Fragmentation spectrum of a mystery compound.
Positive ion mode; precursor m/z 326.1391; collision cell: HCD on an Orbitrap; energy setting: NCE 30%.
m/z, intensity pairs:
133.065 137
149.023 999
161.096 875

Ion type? [M+H]+. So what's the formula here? C19H19NO4. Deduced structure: CC(Cc1ccc2c(c1)CCO2)NC(=O)c1ccc2c(c1)OCO2.
